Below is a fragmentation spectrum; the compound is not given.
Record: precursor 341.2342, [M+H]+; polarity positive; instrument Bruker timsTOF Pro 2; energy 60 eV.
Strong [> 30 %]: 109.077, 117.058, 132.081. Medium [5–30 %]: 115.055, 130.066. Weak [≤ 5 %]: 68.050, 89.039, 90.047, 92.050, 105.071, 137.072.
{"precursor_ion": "C20H29N4O+", "fragments": "132.081 C9H10N+, 130.066 C9H8N+, 117.058 C8H7N+, 115.055 C9H7+, 109.077 C6H9N2+", "formula": "C20H28N4O", "rdbe": "9", "groups": "amide; pyridine; pyrazole", "smiles": "Cc1n[nH]c(C)c1CC(=O)N(CC(C)C)C1CCCc2cccnc21"}
